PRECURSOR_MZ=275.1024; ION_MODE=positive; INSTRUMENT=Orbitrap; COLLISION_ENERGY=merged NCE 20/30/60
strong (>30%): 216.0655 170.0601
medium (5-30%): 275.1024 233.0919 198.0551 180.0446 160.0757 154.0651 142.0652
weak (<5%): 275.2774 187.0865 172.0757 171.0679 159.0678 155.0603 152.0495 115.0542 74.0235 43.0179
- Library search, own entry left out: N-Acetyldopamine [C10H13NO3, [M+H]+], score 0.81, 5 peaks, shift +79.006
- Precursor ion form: [M+H]+
- Which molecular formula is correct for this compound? C14H14N2O4
- What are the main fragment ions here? 233.0919 C12H13N2O3+, 216.0655 C12H10NO3+, 198.0551 C12H8NO2+, 170.0601 C11H8NO+, 160.0757 C10H10NO+
- Propose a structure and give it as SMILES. CC(=O)NC(Cc1cc(=O)[nH]c2ccccc12)C(=O)O
